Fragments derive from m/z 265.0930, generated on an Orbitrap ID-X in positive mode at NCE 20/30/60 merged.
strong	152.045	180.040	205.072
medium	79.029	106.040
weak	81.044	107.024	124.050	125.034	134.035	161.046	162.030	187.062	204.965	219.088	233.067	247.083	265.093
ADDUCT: [M+H]+
FORMULA: C11H12N4O4
GROUPS: ester, amide, methoxy, pyridine, imidazole
SMILES: C(C)(NC(=O)c1ccc2[nH]c(=O)[nH]c2n1)C(=O)OC
NAME: methyl (2S)-2-({2-oxo-1H,2H,3H-imidazo[4,5-b]pyridin-5-yl}formamido)propanoate
